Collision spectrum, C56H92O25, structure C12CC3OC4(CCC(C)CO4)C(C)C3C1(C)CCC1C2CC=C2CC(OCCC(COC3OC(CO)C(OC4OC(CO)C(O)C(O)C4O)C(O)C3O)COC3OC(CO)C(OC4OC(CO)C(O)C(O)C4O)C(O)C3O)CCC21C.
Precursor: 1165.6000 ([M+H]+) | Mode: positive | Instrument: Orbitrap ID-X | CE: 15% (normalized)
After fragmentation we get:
103.075 | 33%
121.086 | 73% = C5H13O3+
283.140 | 28% = C11H23O8+
397.311 | 100% = C27H41O2+
